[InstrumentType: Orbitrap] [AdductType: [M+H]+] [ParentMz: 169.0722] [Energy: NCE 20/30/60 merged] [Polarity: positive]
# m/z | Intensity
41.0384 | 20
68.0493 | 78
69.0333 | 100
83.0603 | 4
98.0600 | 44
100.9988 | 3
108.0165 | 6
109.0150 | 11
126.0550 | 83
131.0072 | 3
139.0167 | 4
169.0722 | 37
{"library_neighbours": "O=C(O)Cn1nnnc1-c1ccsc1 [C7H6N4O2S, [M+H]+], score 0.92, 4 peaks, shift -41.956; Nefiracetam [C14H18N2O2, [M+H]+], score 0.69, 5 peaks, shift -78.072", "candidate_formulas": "C6H8N4O2 (+1.2 ppm)", "formula": "C6H8N4O2", "smiles": "O=C(O)Cn1nnnc1C1CC1", "name": "2-(5-cyclopropyl-1H-1,2,3,4-tetrazol-1-yl)acetic acid"}
